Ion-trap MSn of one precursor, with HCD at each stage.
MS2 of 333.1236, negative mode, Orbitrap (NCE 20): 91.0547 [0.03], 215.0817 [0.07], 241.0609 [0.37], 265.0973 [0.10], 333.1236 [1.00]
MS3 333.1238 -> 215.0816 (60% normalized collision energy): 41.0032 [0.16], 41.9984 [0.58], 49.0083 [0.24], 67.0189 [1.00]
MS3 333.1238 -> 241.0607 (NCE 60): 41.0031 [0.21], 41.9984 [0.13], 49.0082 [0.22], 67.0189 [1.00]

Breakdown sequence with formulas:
C20H17N2O3- -(C8H6O)-> C12H11N2O2-
C20H17N2O3- -(C7H8)-> C13H9N2O3-
Q: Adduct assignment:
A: [M-H]-
Q: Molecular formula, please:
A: C20H18N2O3
Q: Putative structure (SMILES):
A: Cc1ccc(NC(=O)c2ccco2)cc1NC(=O)Cc1ccccc1
